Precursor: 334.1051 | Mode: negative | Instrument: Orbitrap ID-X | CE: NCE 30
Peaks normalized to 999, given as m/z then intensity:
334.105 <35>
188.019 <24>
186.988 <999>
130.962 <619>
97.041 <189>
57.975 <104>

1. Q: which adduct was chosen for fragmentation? [M-H]-
2. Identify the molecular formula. C16H21N3OS2
3. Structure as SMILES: CCC(=O)Nc1nnc(SCc2ccc(C(C)(C)C)cc2)s1
